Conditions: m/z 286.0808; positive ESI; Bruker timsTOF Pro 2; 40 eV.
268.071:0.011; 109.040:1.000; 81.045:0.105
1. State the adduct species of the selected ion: [M+H]+
2. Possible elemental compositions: C14H14ClF2NO (+1.1 ppm), C12H10F3N3O2 (+3.6 ppm), C11H21Cl2NOS (+5.0 ppm), C11H12FN3O5 (-9.0 ppm); 33 CHNOPSFCl formulas within 10 ppm
3. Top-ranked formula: C12H10F3N3O2
4. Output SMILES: Cc1nc(C(=O)Nc2cccc(OC(F)(F)F)c2)c[nH]1
